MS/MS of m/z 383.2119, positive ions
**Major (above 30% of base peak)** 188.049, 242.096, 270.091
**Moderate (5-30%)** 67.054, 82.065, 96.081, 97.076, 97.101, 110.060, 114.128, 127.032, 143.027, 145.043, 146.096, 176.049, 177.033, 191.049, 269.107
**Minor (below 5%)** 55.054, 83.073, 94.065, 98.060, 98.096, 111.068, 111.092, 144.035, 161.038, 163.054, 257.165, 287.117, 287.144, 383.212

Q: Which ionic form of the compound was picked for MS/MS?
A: [M+H]+
Q: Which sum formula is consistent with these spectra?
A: C18H30N4O3S
Q: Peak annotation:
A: 270.091 C11H16N3O3S+; 188.049 C6H10N3O2S+; 145.043 C5H9N2OS+
Q: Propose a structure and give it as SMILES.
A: CCn1cnc(S(=O)(=O)N2CCC(C(=O)NC3CCCCCC3)CC2)c1
Q: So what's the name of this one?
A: N-cycloheptyl-1-[(1-ethyl-1H-imidazol-4-yl)sulfonyl]piperidine-4-carboxamide
Q: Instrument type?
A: Orbitrap ID-X
Q: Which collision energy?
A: NCE 45%
